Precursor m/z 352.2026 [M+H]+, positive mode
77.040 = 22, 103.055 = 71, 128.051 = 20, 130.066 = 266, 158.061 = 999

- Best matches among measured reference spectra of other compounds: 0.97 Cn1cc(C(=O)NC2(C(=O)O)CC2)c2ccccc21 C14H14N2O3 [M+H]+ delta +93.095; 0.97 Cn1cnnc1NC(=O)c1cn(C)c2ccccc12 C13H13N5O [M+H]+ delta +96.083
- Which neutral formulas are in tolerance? C21H25N3O2 (+1.8 ppm), C16H26ClN7 (+4.3 ppm), C13H30ClN7S (-5.3 ppm), C16H23F2N7 (-8.5 ppm); 33 CHNOPSFCl formulas within 10 ppm
- Formula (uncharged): C21H25N3O2
- Fragmentation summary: 158.061 C10H8NO+, 130.066 C9H8N+
- Neutral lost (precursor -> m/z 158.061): C11H18N2O
- Inferred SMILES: Cc1ccc(C(CNC(=O)c2cn(C)c3ccccc23)N2CCCC2)o1
- Instrument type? Bruker timsTOF Pro 2
- Energy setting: 60 eV
- CCS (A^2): 189.6
